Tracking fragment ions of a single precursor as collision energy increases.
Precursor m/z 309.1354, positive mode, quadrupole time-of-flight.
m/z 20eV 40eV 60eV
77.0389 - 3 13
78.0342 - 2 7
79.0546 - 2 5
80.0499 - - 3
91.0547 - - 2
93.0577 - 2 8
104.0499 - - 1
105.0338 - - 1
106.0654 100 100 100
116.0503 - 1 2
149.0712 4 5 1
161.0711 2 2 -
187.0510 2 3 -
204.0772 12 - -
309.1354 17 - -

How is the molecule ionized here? [M+H]+
Exercise: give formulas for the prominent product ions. 204.0772 C10H10N3O2+, 106.0654 C7H8N+, 77.0389 C6H5+
Formula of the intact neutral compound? C17H16N4O2
SMILES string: O=C(NCCc1ccncc1)Nc1cc(-c2ccccc2)on1
